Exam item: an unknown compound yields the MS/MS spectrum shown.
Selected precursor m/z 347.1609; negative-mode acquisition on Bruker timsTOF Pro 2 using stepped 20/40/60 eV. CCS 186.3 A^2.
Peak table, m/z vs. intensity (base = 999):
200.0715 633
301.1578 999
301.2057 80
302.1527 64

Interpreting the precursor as [M+HCOO]- gives M = 347.1609 - 44.9982, i.e. 302.1627 Da.
Formula: C17H22N2O3, -1.1 ppm, RDBE 8 (one of 22 candidates at 10 ppm).
MS2 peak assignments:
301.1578 C17H21N2O3-, loss of formic acid from the adduct (CH2O2)
200.0715 C12H10NO2-, loss of C6H13NO3
Product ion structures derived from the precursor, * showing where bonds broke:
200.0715 *C(=O)NC(C)c1oc2ccccc2c1C
Best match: Cc1c(C(C)NC(=O)N2CCCC2CO)oc2ccccc12 [C17H22N2O3]
